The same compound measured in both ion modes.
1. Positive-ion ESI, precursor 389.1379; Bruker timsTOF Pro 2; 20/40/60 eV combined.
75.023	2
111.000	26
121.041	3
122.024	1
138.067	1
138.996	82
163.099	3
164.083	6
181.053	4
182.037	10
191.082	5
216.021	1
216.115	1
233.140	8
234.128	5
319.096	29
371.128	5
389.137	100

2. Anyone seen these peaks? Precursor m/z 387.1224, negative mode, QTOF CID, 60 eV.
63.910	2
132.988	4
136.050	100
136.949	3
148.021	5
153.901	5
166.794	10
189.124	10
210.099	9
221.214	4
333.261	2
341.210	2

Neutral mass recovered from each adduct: 388.1306 from 389.1379 as [M+H]+, 388.1297 from 387.1224 as [M-H]-.
Formula	C19H21ClN4O3
Fragments	from the [M+H]+ precursor, 319.096 C15H16ClN4O2+, 233.140 C12H17N4O+, 182.037 C9H9ClNO+, 138.996 C7H4ClO+, 111.000 C6H4Cl+
Name	4-chloro-N-(2-{[2-(2-methylpropanamido)pyridin-4-yl]formamido}ethyl)benzamide
Smiles	CC(C)C(=O)Nc1cc(C(=O)NCCNC(=O)c2ccc(Cl)cc2)ccn1
